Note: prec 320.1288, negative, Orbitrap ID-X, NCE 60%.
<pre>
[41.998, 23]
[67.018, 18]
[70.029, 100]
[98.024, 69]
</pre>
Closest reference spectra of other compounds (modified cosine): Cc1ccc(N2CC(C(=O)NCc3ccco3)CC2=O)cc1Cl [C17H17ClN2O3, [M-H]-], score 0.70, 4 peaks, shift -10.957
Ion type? [M-H]-
Formula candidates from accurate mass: C20H19NO3 (-1.3 ppm), C15H20ClN5O (+1.4 ppm), C13H16FN7O2 (+3.5 ppm), C13H24FN3OS2 (+5.0 ppm); 21 CHNOPSFCl formulas within 5 ppm
Identify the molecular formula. C20H19NO3
Q: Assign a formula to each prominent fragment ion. 70.029 C3H4NO-; 67.018 C4H3O-; 41.998 CNO-
Fragment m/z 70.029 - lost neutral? C17H14O2
Groups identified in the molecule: amide, alcohol, benzene ring, furan
Annotated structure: CC(O)(CNC(=O)c1ccc(-c2ccccc2)cc1)c1ccco1
